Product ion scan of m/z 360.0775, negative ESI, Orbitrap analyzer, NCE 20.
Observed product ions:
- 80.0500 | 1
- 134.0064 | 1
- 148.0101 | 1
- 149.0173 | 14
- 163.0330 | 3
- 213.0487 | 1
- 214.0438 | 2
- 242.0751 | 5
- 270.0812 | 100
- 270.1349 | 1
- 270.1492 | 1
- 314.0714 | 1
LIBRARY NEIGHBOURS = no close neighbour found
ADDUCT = [M+HCOO]-
FORMULA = C14H13N5O2S
SMILES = c1ccc2nc(N3CCC(n4cc(C(=O)O)nn4)C3)sc2c1
